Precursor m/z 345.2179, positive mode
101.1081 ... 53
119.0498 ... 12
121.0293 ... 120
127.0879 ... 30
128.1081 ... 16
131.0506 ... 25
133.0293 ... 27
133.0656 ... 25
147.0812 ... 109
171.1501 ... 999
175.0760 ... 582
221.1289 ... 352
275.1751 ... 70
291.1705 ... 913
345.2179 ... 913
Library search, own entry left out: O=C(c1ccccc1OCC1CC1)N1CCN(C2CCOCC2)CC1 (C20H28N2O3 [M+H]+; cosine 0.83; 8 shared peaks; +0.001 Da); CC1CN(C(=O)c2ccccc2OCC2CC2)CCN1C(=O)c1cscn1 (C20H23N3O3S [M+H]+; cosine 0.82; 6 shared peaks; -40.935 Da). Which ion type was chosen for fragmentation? [M+H]+. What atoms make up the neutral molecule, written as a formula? C20H28N2O3. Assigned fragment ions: 291.1705 C16H23N2O3+; 221.1289 C12H17N2O2+; 175.0760 C11H11O2+; 171.1501 C9H19N2O+; 121.0293 C7H5O2+. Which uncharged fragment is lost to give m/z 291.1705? C4H6. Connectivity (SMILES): N1(C(=O)c2ccccc2OCC2CC2)CCCN(C(=O)C(C)C)CC1. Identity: 1-{4-[2-(cyclopropylmethoxy)benzoyl]-1,4-diazepan-1-yl}-2-methylpropan-1-one. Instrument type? Bruker timsTOF Pro 2. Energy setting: 20 eV. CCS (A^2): 179.6.
